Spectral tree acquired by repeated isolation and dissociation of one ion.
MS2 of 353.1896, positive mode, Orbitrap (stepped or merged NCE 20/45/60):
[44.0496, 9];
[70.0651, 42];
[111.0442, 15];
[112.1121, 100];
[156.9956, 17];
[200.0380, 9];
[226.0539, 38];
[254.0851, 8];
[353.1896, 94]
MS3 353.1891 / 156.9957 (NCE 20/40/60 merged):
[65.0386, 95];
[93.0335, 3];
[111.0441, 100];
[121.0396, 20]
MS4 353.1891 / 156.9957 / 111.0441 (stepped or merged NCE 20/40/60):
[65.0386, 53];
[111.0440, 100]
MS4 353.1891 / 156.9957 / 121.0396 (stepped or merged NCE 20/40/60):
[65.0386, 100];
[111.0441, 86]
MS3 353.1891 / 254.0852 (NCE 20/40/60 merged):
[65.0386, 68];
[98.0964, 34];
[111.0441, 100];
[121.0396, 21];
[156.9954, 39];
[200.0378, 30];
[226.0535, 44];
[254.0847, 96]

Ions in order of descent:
C18H29N2O3S+, minus C12H24N2 gives C6H5O3S+
C18H29N2O3S+, minus C6H13N gives C12H16NO3S+
1. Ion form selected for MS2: [M+H]+
2. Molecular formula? C18H28N2O3S
3. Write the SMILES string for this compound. CC1CCN(CCC2CCCN2S(=O)(=O)c2cccc(O)c2)CC1
